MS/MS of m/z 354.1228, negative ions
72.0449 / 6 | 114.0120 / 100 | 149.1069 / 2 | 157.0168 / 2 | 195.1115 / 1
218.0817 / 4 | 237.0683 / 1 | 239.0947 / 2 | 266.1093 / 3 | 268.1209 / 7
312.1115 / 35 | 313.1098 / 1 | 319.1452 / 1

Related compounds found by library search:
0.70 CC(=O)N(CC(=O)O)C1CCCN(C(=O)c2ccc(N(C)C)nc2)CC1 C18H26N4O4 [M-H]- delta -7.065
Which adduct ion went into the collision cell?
[M-H]-
Give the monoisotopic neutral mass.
355.1299
Neutral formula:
C16H22ClN3O4
Report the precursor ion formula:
C16H21ClN3O4-
Inferred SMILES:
n1(C)cc(Cl)cc1C(=O)N1CCCC(N(CC(=O)O)C(C)=O)CC1
MS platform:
Bruker timsTOF Pro 2
CE:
40 eV
Collision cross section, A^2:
193.0
